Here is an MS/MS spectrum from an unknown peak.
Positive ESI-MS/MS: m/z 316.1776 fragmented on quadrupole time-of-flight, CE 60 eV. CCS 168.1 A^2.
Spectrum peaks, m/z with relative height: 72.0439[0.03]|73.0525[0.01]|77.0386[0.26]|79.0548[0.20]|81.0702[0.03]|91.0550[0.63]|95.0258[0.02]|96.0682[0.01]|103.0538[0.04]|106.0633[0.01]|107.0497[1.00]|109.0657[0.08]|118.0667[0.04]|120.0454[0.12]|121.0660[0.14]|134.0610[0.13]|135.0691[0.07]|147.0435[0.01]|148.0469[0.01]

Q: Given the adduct [M+H]+, what is the neutral mass? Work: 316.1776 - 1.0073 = 315.1703 Da.
Elemental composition C16H21N5O2 (+2.5 ppm, RDBE 9), picked from 23 formulas within 10 ppm.
Fragment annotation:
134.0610 C8H8NO+, loss of C8H14N4O
121.0660 C8H9O+, loss of C8H13N5O
120.0454 C7H6NO+, loss of C9H16N4O
107.0497 C7H7O+, loss of C9H15N5O
91.0550 C7H7+, loss of C9H15N5O2; benzyl/tropylium
79.0548 C6H7+, loss of C10H15N5O2
77.0386 C6H5+, loss of C10H17N5O2; phenyl
Proposed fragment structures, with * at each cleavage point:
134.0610 *COc1ccccc1CN*
121.0660 *COc1ccccc1C*
120.0454 *NCc1ccccc1O*
91.0550 *Cc1ccccc1*
Result: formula C16H21N5O2, SMILES CNC(=O)COc1ccccc1CNC1CCc2ncnn2C1
